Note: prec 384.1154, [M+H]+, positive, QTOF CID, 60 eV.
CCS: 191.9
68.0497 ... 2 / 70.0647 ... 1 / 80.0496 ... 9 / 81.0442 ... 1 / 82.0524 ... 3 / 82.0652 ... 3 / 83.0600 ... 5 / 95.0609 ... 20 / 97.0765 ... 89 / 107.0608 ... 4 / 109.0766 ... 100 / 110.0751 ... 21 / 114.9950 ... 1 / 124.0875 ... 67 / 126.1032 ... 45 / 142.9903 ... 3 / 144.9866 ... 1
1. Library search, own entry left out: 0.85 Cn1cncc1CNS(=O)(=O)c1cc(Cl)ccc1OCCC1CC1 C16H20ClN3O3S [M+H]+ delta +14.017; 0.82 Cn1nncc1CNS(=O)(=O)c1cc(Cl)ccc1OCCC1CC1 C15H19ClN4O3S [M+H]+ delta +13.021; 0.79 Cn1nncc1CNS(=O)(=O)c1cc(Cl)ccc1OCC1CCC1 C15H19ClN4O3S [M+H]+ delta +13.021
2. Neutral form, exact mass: 383.1070
3. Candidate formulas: C14H21Cl2F2N5O (-2.6 ppm), C17H22ClN3O3S (+2.8 ppm), C10H22ClF3N5O3P (-5.1 ppm), C13H18ClN9OS (+9.8 ppm); 137 CHNOPSFCl formulas within 10 ppm
4. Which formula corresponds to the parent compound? C17H22ClN3O3S
5. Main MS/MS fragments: 126.1032 C6H12N3+; 124.0875 C6H10N3+; 109.0766 C6H9N2+; 107.0608 C6H7N2+; 97.0765 C5H9N2+; 95.0609 C5H7N2+; 83.0600 C4H7N2+; 80.0496 C5H6N+
6. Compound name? 5-chloro-2-(cyclobutylmethoxy)-N-[(1,3-dimethyl-1H-pyrazol-5-yl)methyl]benzene-1-sulfonamide
7. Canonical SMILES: Cc1cc(CNS(=O)(=O)c2cc(Cl)ccc2OCC2CCC2)n(C)n1
